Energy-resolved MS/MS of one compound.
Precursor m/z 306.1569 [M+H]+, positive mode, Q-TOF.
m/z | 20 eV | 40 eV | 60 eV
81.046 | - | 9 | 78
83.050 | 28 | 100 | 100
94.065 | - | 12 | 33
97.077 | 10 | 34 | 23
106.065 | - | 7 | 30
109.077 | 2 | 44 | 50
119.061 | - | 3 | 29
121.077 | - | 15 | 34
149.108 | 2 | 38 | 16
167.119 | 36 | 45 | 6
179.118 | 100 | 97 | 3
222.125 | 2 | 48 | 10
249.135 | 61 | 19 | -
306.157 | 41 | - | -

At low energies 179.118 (C10H15N2O+) dominates the spectrum; 83.050 (C5H7O+) does so at high energies.
Question: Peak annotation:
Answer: 222.125 C11H16N3O2+; 179.118 C10H15N2O+; 167.119 C9H15N2O+; 149.108 C9H13N2+; 121.077 C7H9N2+; 119.061 C7H7N2+; 109.077 C6H9N2+; 106.065 C7H8N+
Question: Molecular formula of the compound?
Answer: C14H19N5O3
Question: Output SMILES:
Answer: CCn1cc(C2OCCC2CNC(=O)c2nonc2C)cn1
